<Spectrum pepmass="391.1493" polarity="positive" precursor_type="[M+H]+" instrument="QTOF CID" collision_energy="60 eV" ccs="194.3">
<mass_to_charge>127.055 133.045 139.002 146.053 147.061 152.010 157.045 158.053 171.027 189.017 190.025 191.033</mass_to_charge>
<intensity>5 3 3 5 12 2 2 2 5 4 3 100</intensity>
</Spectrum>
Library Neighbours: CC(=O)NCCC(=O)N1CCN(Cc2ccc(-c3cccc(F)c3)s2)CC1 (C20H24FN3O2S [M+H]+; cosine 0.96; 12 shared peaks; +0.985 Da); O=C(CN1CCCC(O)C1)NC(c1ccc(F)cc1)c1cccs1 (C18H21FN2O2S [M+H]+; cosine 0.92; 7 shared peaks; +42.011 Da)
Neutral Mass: 390.1413
Formula: C20H23FN2O3S
Smiles: CC(C)(C(=O)O)C(=O)N1CCN(Cc2ccc(-c3cccc(F)c3)s2)CC1
